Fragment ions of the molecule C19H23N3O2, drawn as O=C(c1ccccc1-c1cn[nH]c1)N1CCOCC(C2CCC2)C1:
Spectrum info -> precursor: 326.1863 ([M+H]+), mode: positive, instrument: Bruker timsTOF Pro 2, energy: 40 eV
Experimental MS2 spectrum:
1) "89.0386","3"
2) "116.0499","15"
3) "143.0613","11"
4) "144.0455","2"
5) "153.0453","48"
6) "171.0558","100"
CCS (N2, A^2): 175.2
